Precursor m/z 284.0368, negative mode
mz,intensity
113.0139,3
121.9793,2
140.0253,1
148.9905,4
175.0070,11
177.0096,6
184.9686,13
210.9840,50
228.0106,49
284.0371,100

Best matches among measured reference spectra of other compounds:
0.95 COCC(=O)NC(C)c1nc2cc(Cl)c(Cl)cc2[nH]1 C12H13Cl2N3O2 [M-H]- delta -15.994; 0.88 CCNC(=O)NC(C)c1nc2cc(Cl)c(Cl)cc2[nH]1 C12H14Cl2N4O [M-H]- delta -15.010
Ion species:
[M-H]-
Formula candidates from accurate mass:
C12H13Cl2N3O (+1.8 ppm), C9H14Cl2FN3O2 (-2.2 ppm), C9H12N5O2PS (-3.0 ppm), C9H9FN5O3P (+4.8 ppm), C13H13F2NS2 (-5.9 ppm); 46 CHNOPSFCl formulas within 10 ppm
Top-ranked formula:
C12H13Cl2N3O
Key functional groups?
amide, benzene ring, imidazole, aryl chloride
What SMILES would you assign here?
CCC(=O)NC(C)c1nc2cc(Cl)c(Cl)cc2[nH]1
Instrument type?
Bruker timsTOF Pro 2
Collision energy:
20/40/60 eV combined
CCS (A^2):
164.6
